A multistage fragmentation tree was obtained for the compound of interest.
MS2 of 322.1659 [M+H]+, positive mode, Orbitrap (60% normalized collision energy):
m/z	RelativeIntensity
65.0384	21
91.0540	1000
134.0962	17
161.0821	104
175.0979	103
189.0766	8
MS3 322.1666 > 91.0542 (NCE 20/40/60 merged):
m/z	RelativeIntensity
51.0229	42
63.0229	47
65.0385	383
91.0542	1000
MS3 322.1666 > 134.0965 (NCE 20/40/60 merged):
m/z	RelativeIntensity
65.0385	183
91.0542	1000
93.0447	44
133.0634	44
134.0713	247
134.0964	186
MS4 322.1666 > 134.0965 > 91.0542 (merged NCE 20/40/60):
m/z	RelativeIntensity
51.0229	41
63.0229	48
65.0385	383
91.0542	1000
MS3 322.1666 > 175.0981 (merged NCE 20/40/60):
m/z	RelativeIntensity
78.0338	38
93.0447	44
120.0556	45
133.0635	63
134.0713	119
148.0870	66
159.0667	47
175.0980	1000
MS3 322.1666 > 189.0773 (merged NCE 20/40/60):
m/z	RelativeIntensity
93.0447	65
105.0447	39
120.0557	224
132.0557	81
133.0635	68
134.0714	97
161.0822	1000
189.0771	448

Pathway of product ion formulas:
C18H20N5O+ -(C11H13N5O)-> C7H7+
C18H20N5O+ -(C9H8N4O)-> C9H12N+ -(C2H5N)-> C7H7+
C18H20N5O+ -(C9H9NO)-> C9H11N4+
C18H20N5O+ -(C9H11N)-> C9H9N4O+
From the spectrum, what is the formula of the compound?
C18H19N5O
Elucidated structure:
Cn1c(N2CCN(Cc3ccccc3)C(=O)C2)nc2cccnc21
